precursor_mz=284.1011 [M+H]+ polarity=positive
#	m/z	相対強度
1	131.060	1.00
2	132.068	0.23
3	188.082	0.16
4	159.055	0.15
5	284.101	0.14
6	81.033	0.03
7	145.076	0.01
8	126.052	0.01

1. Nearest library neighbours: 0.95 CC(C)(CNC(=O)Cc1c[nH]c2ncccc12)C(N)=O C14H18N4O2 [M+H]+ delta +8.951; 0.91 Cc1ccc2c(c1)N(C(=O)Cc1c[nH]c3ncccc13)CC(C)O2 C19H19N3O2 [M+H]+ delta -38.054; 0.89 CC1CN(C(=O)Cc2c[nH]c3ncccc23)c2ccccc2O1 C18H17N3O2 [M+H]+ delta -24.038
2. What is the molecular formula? C13H12F3N3O
3. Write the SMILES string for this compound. O=C(Cc1c[nH]c2ncccc12)N1CC(C(F)(F)F)C1
4. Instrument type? Orbitrap ID-X
5. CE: NCE 45%
